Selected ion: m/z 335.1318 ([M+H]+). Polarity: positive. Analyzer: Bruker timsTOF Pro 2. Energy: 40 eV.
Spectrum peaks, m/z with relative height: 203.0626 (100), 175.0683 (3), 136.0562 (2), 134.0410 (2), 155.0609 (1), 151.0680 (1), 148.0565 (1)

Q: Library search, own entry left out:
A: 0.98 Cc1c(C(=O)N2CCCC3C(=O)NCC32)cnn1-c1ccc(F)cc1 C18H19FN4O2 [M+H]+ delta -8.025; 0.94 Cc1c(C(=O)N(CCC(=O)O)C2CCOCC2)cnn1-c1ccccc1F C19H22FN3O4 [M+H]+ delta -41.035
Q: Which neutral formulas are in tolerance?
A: C10H24ClFN4O3S (+1.1 ppm), C16H16F2N4O2 (+1.2 ppm), C8H20F2N6O4S (+3.1 ppm), C11H17ClF2N8 (+3.7 ppm), C12H22ClF3N2O3 (-7.7 ppm); 70 CHNOPSFCl formulas within 10 ppm
Q: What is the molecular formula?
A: C16H16F2N4O2
Q: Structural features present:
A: amide, benzene ring, pyrrolidine, pyrazole, aryl fluoride
Q: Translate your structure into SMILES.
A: Cc1c(C(=O)N2CC(F)CC2C(N)=O)cnn1-c1ccccc1F
